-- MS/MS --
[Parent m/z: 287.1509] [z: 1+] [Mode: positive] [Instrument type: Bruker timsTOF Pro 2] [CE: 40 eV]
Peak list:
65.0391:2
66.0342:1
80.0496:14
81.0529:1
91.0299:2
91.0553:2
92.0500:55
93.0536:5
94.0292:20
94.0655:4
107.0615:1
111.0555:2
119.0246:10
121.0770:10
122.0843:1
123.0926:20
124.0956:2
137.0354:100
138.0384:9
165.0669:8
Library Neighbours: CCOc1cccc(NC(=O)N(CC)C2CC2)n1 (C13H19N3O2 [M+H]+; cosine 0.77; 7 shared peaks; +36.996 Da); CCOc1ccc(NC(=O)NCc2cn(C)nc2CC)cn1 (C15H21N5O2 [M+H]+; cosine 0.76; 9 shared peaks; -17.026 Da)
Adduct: [M+H]+
Candidate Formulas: C8H18N10S (-0.1 ppm), C15H18N4O2 (+2.3 ppm), C14H22O6 (+6.9 ppm), C12H24F2O3S (+7.7 ppm); 23 CHNOPSFCl formulas within 10 ppm
Formula: C15H18N4O2
Fragments: 137.0354 C6H5N2O2+; 123.0926 C7H11N2+; 94.0292 C5H4NO+; 92.0500 C6H6N+; 80.0496 C5H6N+
Smiles: CCOc1cccc(NC(=O)N(C)Cc2ccncc2)n1
